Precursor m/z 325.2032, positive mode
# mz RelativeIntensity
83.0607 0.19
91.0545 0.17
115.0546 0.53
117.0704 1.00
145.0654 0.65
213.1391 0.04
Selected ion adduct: [M+H]+
Empirical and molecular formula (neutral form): C19H24N4O
Determine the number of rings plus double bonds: 10
What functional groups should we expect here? amide, tertiary amine, benzene ring, piperazine, imidazole
Connectivity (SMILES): n1(C)ccnc1C1CN(C(=O)c2cccc3c2CCC3)CCN1C
What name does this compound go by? 4-(2,3-dihydro-1H-indene-4-carbonyl)-1-methyl-2-(1-methyl-1H-imidazol-2-yl)piperazine
Instrument: Bruker timsTOF Pro 2
Collision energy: 60 eV
CCS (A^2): 176.5
